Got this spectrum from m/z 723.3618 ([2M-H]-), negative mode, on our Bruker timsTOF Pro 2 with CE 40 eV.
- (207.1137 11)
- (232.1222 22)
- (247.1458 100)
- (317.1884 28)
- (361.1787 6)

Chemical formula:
C19H26N2O5
Which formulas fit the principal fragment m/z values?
361.1787 C19H25N2O5-, 317.1884 C18H25N2O3-, 247.1458 C14H19N2O2-, 207.1137 C11H15N2O2-
Translate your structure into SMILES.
COc1ccc(NC(=O)C(C)(C)C(=O)O)cc1NC(=O)C1CCCCC1
Structure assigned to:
2-[(3-cyclohexaneamido-4-methoxyphenyl)carbamoyl]-2,2-dimethylacetic acid
